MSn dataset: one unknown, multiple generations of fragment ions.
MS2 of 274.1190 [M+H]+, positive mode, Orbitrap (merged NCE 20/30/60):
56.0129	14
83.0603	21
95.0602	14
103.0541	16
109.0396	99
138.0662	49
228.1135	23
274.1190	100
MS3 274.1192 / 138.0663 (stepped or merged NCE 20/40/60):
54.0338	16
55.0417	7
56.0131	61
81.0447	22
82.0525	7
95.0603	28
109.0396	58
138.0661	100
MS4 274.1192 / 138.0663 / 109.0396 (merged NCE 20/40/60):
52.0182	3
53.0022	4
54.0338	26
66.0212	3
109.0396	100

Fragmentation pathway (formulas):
C14H16N3O3+, minus C8H8O2 gives C6H8N3O+, minus CH3N gives C5H5N2O+
Q: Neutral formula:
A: C14H15N3O3
Q: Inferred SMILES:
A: c1cccc(C(CNC(=O)c2ccnn2C)C(=O)O)c1
Q: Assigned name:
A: 3-[(1-methyl-1H-pyrazol-5-yl)formamido]-2-phenylpropanoic acid
